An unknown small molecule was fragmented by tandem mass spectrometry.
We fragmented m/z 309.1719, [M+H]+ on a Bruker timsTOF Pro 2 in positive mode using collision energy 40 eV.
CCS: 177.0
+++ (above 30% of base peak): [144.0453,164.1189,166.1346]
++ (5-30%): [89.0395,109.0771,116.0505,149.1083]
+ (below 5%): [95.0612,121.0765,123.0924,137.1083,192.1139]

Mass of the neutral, [M+H]+ basis: 309.1719 - 1.0073 = 308.1646 Da
Of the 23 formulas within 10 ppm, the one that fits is C18H20N4O (+3.0 ppm, RDBE 11).
Interpreting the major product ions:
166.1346 C9H16N3+, loss of C9H5NO
164.1189 C9H14N3+, loss of C9H7NO
149.1083 C9H13N2+, loss of C9H8N2O
144.0453 C9H6NO+, loss of C9H15N3
116.0505 C8H6N+, loss of C10H15N3O
109.0771 C6H9N2+, loss of C12H12N2O
95.0612 C5H7N2+, loss of C13H14N2O
Putative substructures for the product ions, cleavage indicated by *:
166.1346 *N1CCC(c2cc(C)n[nH]2)CC1
164.1189 *N1CCC(c2cc(C)n[nH]2)CC1
149.1083 *CCC(CC*)c1cc(C)n[nH]1
144.0453 *C(=O)c1cc2ccccc2[nH]1
Compound: 2-[4-(3-methyl-1H-pyrazol-5-yl)piperidine-1-carbonyl]-1H-indole. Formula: C18H20N4O. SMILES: Cc1cc(C2CCN(C(=O)c3cc4ccccc4[nH]3)CC2)[nH]n1.
